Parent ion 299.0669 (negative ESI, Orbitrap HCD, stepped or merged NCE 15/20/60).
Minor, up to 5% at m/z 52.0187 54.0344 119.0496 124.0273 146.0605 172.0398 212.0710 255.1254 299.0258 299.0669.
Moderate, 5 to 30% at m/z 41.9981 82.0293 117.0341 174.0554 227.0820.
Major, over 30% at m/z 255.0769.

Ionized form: [M-H]-
Neutral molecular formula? C15H12N2O5
What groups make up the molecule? carboxylic acid; amide; benzene ring; furan
Canonical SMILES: Cc1ocnc1C(=O)NCc1c(C(=O)O)oc2ccccc12
